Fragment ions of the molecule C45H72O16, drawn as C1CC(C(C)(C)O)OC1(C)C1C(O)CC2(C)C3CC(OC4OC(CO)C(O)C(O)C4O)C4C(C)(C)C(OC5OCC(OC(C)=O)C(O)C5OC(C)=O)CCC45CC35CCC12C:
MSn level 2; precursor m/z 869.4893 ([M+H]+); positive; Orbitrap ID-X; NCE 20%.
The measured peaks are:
# MEDIUM (5-30%)
199.060 [C9H11O5+],217.071 [C9H13O6+],125.096 [C8H13O+],157.049 [C7H9O4+],141.127 [C9H17O+]
# LARGE (>30%)
143.106 [C8H15O2+],139.039 [C7H7O3+],97.028 [C5H5O2+]
